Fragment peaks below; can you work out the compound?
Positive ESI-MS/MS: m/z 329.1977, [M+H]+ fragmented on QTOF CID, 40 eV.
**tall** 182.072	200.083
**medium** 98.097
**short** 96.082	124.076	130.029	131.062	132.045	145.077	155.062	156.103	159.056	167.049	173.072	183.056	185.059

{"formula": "C18H24N4O2", "smiles": "COC1(C)CCCN(C(=O)Nc2cn(C)nc2-c2ccccc2)C1", "name": "3-methoxy-3-methyl-N-(1-methyl-3-phenyl-1H-pyrazol-4-yl)piperidine-1-carboxamide"}
